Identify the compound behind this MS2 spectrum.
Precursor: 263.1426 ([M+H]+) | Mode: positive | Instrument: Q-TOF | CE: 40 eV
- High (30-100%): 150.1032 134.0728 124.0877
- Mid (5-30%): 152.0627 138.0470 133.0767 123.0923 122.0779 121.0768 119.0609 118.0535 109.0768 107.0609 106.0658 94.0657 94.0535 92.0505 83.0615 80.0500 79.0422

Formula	C12H15FN6
Smiles	Cc1nn(C)c2c1CC(Nc1cc(F)ncn1)CN2
